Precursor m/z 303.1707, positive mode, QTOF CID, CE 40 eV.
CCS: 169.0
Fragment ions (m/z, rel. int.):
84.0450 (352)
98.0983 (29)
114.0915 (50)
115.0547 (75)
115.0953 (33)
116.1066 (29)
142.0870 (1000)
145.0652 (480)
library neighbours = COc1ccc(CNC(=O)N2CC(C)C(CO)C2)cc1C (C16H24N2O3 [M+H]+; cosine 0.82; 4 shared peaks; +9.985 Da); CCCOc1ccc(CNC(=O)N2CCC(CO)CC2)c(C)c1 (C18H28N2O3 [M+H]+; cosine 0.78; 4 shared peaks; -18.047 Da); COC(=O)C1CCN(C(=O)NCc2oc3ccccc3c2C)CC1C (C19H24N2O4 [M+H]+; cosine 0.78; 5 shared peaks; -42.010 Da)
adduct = [M+H]+
candidate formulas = C10H22N8OS (-1.0 ppm), C17H22N2O3 (+1.3 ppm), C13H26F3O2P (+3.9 ppm), C12H22F4N2O2 (+5.6 ppm), C17H25ClF2 (+7.1 ppm); 21 CHNOPSFCl formulas within 10 ppm
formula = C17H22N2O3
groups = urea; benzene ring; morpholine; furan
name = (2R,6S)-2,6-dimethyl-N-[(2-methyl-1-benzofuran-3-yl)methyl]morpholine-4-carboxamide
smiles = Cc1oc2ccccc2c1CNC(=O)N1CC(C)OC(C)C1
